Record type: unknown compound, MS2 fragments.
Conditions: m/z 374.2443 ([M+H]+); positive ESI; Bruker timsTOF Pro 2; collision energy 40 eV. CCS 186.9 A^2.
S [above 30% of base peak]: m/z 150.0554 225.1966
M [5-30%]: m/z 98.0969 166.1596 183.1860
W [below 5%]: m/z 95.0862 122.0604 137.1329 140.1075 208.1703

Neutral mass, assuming [M+H]+: 374.2443 - 1.0073 = 373.2370 Da.
How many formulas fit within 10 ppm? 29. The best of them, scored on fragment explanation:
C14H31N9OS -0.5 ppm, 46%
C21H31N3O3 +1.3 ppm, 100%
C15H32N7O2P +4.1 ppm, 100%
C14H28FN9O2 +5.4 ppm, 100%
C17H27N9O +8.5 ppm, 46%
Coverage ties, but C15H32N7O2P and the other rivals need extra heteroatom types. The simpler C21H31N3O3 is right (+1.3 ppm; RDBE 8).
The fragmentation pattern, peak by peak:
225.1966 C13H25N2O+, loss of C8H7NO2
208.1703 C13H22NO+, loss of C8H10N2O2
183.1860 C11H23N2+, loss of C10H9NO3
166.1596 C11H20N+, loss of C10H12N2O3
150.0554 C8H8NO2+, loss of C13H24N2O
137.1329 C10H17+, loss of C11H15N3O3
98.0969 C6H12N+, loss of C15H20N2O3
Fragment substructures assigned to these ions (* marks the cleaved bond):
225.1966 *N1CCC(C2CCCCCN2C(C)=O)CC1
208.1703 *CCC(CC*)C1CCCCCN1C(C)=O
183.1860 *N1CCC(C2CCCCCN2*)CC1
150.0554 *C(=O)Cc1ccc(OC)cn1
The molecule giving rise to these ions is COc1ccc(CC(=O)N2CCC(C3CCCCCN3C(C)=O)CC2)nc1 (C21H31N3O3).
